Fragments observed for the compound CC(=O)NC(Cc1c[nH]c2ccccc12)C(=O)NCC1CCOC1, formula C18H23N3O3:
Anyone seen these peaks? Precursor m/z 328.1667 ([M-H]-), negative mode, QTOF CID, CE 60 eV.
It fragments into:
n         m/z       int       Ion
1         73.0413   100
2         127.0879  11        C6H11N2O-
3         142.0654  11        C10H8N-
4         157.0983  90        C7H13N2O2-
